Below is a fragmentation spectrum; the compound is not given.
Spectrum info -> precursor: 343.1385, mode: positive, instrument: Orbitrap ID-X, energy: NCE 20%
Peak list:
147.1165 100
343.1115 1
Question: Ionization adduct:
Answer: [M+H]+
Question: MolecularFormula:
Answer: C18H19FN4S
Question: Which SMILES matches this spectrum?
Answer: Fc1ccccc1-n1nnnc1SCc1ccc(C(C)(C)C)cc1
